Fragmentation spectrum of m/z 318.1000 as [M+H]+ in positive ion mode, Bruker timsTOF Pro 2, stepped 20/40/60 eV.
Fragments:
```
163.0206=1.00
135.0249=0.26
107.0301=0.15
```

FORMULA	C14H12FN5O3
FRAGMENTS	163.0206 C9H4FO2+; 135.0249 C8H4FO+; 107.0301 C7H4F+
GROUPS	amide, benzene ring, morpholine, furan, aryl fluoride
SMILES	C(=O)(c1ccc(F)c2occc12)N1CCOCC1c1nnn[nH]1
